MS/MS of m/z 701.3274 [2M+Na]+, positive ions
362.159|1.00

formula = C18H21N5O2
instrument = Bruker timsTOF Pro 2
collision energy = 20 eV
ccs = 256.9
